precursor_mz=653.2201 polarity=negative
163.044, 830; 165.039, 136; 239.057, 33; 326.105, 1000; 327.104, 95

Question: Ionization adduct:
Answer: [2M-H]-
Question: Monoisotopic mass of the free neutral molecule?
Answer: 327.1140
Question: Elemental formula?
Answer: C15H21NO5S
Question: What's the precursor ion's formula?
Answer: C30H41N2O10S2-
Question: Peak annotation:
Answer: 163.044 C6H11O3S-
Question: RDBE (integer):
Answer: 6
Question: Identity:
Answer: 2-(3-methylphenyl)-2-[(oxan-2-yl)methanesulfonamido]acetic acid
Question: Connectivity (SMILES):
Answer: C1CCOC(CS(=O)(=O)NC(C(=O)O)c2cccc(C)c2)C1
Question: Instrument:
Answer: Bruker timsTOF Pro 2
Question: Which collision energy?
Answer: 20/40/60 eV combined
Question: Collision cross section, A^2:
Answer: 237.4
